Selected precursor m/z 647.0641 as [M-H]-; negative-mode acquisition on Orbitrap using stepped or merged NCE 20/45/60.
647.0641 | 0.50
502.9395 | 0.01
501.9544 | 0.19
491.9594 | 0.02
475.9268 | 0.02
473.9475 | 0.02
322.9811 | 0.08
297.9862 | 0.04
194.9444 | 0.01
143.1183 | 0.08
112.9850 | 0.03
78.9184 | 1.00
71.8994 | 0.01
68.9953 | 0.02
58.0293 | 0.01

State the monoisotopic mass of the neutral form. 648.0736. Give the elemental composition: C31H30Br2N4O2. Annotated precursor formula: C31H29Br2N4O2-. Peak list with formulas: 501.9544 C24H14Br2N3-; 322.9811 C16H8BrN2O-; 297.9862 C15H9BrNO-; 143.1183 C7H15N2O-; 78.9184 Br-. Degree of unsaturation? 18. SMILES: c12ccc(Br)cc1c(-c1ccccc1)c(C1=NN(C(=O)CCN(CC)CC)C(c3ccc(Br)cc3)C1)c(=O)[nH]2.
